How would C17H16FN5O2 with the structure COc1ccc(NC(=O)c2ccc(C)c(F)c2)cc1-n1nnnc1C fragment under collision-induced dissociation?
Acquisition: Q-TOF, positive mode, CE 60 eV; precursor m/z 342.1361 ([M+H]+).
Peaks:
+++ (over 30%): m/z 109.045 [C7H6F+]
++ (5 to 30%): m/z 83.029	137.040 [C8H6FO+]
+ (up to 5%): m/z 89.039 [C7H5+]
